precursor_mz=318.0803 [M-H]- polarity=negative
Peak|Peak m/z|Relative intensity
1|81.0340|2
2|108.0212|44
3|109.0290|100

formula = C16H17NO4S
rdbe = 9
smiles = CN(CC1COc2ccccc2O1)C(C(=O)O)c1ccsc1
instrument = Orbitrap ID-X
collision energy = NCE 60%
